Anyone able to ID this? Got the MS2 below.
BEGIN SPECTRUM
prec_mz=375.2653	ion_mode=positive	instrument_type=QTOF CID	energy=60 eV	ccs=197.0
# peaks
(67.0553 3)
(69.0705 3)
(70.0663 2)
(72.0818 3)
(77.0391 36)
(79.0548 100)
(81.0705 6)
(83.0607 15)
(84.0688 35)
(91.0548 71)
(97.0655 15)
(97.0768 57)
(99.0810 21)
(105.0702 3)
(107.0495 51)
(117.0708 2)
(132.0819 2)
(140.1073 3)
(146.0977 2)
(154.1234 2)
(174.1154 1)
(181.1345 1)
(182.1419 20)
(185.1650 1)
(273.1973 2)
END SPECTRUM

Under [M+H]+, neutral M equals 375.2653 - 1.0073 = 374.2580 Da.
Mass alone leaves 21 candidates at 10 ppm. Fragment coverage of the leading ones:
C22H34N2O3 +2.9 ppm, 100%
C16H35N6O2P +5.6 ppm, 98%
C17H32F2N6O -6.8 ppm, 99%
C15H31FN8O2 +7.0 ppm, 99%
C20H33F3N2O +9.4 ppm, 98%
Tie-break: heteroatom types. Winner C22H34N2O3 (+2.9 ppm, RDBE 7); runner-up C17H32F2N6O needs more element kinds.
Fragment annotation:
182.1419 C10H18N2O+, loss of C12H17O2
107.0495 C7H7O+, loss of C15H28N2O2
99.0810 C6H11O+, loss of C16H24N2O2
97.0768 C5H9N2+, loss of C17H26O3
97.0655 C6H9O+, loss of C16H26N2O2
91.0548 C7H7+, loss of C15H28N2O3; benzyl/tropylium
84.0688 C4H8N2+, loss of C18H27O3
79.0548 C6H7+, loss of C16H28N2O3
77.0391 C6H5+, loss of C16H30N2O3; phenyl
Observed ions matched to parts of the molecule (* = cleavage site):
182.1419 *N1CCN(CC2CCOCC2)CC1
107.0495 *OC(*)c1ccccc1
99.0810 *CC1CCOCC1
97.0768 *CN1CCN(*)CC1
The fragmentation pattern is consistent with CC(C)(C)OC(C(=O)N1CCN(CC2CCOCC2)CC1)c1ccccc1, formula C22H34N2O3.
